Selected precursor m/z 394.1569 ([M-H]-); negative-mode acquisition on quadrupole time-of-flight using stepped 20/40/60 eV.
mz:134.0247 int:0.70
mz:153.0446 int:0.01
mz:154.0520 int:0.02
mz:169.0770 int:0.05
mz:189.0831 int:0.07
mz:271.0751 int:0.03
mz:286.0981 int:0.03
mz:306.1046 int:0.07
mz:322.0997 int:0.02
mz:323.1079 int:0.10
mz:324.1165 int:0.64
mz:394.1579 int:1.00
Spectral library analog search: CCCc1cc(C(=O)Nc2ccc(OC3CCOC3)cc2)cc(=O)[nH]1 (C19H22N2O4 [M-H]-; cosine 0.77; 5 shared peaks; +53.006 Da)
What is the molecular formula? C22H22FN3O3
Top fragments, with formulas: 324.1165 C18H15FN3O2-; 306.1046 C18H13FN3O-; 134.0247 C7H4NO2-
Please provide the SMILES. c1(NC(=O)c2ccc(-n3nc(C)cc3C)c(F)c2)ccccc1OC1CCOC1
